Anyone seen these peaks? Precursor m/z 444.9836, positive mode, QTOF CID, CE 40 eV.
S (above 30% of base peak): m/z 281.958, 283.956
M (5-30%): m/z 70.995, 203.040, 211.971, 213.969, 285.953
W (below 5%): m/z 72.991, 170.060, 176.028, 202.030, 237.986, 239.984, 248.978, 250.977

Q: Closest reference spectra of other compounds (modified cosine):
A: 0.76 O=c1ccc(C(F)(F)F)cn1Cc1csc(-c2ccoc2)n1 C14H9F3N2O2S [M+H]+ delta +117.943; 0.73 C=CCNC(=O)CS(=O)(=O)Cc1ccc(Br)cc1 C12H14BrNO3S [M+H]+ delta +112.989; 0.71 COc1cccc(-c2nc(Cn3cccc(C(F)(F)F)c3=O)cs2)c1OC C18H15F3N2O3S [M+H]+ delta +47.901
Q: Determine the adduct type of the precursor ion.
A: [M+H]+
Q: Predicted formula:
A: C17H12BrF3N2O2S
Q: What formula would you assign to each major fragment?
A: 281.958 C11H9BrNOS+
Q: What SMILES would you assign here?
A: COc1ccc(Br)cc1-c1nc(Cn2cc(C(F)(F)F)ccc2=O)cs1
